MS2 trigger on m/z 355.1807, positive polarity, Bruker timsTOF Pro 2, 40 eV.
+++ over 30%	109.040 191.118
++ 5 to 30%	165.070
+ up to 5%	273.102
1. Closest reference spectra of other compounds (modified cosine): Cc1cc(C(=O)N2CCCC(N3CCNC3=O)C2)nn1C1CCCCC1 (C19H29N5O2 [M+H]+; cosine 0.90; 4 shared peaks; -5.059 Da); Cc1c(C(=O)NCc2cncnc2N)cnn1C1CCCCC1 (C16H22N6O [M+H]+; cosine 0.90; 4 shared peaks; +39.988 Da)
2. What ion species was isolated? [M+H]+
3. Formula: C16H26N4O3S
4. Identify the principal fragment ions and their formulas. 191.118 C11H15N2O+; 109.040 C5H5N2O+
5. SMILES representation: Cc1cc(C(=O)N2CCC(NS(C)(=O)=O)C2)nn1C1CCCCC1
6. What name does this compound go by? N-[1-(1-cyclohexyl-5-methyl-1H-pyrazole-3-carbonyl)pyrrolidin-3-yl]methanesulfonamide
